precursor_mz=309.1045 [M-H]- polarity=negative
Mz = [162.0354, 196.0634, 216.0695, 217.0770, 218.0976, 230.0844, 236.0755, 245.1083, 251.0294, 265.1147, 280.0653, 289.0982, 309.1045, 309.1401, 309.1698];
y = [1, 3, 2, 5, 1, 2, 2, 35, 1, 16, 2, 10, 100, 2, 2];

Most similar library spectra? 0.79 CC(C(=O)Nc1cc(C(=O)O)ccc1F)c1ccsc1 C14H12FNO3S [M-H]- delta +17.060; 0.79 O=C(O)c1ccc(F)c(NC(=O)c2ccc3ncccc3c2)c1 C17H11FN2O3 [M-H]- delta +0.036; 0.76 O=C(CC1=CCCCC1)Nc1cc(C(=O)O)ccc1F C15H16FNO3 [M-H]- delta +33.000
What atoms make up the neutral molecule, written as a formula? C15H16F2N2O3
MS2 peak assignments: 289.0982 C15H14FN2O3-, 265.1147 C14H15F2N2O-, 245.1083 C14H14FN2O-
Neutral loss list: FH (hydrogen fluoride) to 289.0982, CO2 (carbon dioxide) to 265.1147
SMILES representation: CCCNc1c(F)cc2c(=O)c(C(=O)O)cn(CC)c2c1F
Instrument: Orbitrap ID-X
CE: 20% (normalized)
